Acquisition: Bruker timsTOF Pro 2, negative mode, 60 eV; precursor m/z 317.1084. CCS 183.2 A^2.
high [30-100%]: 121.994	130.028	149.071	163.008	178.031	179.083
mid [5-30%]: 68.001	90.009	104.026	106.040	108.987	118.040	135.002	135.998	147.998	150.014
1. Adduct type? [M-H]-
2. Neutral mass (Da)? 318.1150
3. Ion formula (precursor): C15H17N4O2S-
4. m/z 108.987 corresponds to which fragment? C4HN2S-
5. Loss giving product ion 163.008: C9H14O2
6. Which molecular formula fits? C15H18N4O2S
7. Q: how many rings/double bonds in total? 9
8. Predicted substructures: amide; pyrazole; thiazole
9. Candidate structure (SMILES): Cn1cc(-c2csc(NC(=O)C3CC34CCOCC4)n2)cn1
